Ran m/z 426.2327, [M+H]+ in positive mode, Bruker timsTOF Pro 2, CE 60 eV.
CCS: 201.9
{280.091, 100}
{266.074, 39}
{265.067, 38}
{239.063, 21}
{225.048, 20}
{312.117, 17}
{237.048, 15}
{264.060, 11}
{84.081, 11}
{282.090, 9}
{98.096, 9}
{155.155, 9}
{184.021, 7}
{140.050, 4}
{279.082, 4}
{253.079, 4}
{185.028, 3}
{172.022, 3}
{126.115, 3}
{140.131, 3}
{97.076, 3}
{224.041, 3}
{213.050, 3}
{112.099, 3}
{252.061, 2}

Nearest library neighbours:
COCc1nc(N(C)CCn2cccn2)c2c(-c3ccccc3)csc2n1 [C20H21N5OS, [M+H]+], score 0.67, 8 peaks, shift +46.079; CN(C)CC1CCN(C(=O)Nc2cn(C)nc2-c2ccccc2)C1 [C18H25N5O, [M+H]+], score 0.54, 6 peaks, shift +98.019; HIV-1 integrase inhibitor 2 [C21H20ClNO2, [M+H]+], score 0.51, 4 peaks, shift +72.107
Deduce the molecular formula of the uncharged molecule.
C23H31N5OS
Precursor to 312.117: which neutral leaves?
C6H14N2
Key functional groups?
methoxy; tertiary amine; benzene ring; piperazine; thiophene; pyrimidine
Write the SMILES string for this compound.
CCN1CCN(C(C)CNc2nc(COC)nc3scc(-c4ccccc4)c23)CC1
